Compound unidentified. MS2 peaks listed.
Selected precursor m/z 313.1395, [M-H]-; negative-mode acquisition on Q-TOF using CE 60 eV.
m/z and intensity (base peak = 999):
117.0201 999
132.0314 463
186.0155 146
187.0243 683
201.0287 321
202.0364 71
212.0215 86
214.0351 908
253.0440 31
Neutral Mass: 314.1467
Formula: C13H17F3N6
Smiles: FC(F)(F)c1nc(NCCN2CCCCC2)c2nc[nH]c2n1
